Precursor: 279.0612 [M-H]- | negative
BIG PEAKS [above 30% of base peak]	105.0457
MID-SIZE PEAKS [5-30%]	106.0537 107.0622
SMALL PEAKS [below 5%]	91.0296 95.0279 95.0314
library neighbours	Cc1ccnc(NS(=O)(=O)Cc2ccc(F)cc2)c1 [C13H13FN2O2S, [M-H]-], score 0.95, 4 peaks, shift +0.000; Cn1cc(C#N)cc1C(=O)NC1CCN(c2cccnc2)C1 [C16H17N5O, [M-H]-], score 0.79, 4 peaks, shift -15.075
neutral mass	280.0682
formula	C13H13FN2O2S
smiles	Cc1cccnc1NS(=O)(=O)Cc1cccc(F)c1
instrument	Bruker timsTOF Pro 2
collision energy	60 eV
ccs	160.3
